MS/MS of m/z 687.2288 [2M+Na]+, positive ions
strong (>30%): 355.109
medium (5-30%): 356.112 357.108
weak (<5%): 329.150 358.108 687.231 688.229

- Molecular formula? C17H20N2O3S
- Which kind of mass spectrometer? Bruker timsTOF Pro 2
- CE: 20/40/60 eV combined
- Collision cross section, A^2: 254.7
